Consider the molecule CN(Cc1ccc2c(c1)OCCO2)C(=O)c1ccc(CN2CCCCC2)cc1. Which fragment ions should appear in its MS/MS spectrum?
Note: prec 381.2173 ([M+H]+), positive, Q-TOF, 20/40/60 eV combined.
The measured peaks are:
91.055 346 C7H7+
119.050 43 C8H7O+
149.061 35 C9H9O2+
178.087 226 C10H12NO2+
225.092 57
239.108 64
268.134 119 C17H18NO2+
296.129 125 C18H18NO3+
381.219 999 C23H29N2O3+
Ion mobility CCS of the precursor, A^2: 199.7
